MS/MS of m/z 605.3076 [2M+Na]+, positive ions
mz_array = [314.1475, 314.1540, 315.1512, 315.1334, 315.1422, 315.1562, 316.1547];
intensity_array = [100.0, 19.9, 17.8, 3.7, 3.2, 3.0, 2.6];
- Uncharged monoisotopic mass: 291.1583
- Which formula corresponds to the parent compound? C15H21N3O3
- Interpreted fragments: 314.1475 C15H21N3NaO3+
- MS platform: Bruker timsTOF Pro 2
- Energy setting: 40 eV
- Collision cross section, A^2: 241.5
